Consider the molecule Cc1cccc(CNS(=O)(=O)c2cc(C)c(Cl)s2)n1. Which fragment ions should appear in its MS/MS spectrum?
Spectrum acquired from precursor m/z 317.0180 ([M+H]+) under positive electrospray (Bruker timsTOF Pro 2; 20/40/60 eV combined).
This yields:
medium (5-30%): m/z 118.9725; 77.0400; 79.0554; 121.0767; 87.0005
strong (30-100%): m/z 185.0384; 317.0181; 106.0661
